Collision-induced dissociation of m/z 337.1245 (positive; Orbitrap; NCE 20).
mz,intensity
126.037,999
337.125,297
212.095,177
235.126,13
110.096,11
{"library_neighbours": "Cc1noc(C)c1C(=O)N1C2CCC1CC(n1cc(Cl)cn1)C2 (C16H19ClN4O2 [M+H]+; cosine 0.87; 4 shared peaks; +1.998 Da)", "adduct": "[M+H]+", "candidate_formulas": "C16H21ClN4S (-1.0 ppm), C9H21FN2O10 (-2.4 ppm), C12H24Cl2F2N2O2 (-3.2 ppm), C14H25O5PS (+3.5 ppm); 36 CHNOPSFCl formulas within 5 ppm", "formula": "C16H21ClN4S", "fragments": "212.095 C10H15ClN3+; 126.037 C6H8NS+", "smiles": "c1c(Cl)cnn1C1CC2CCC(C1)N2Cc1sc(C)nc1C"}
